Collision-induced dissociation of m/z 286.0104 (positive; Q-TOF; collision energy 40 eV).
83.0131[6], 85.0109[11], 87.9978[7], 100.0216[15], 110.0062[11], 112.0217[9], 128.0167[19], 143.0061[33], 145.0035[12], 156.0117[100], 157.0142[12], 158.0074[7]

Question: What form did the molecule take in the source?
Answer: [M+H]+
Question: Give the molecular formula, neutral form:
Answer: C12H9ClFNO2S
Question: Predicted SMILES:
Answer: Cc1nc(Cc2ccc(F)cc2Cl)sc1C(=O)O
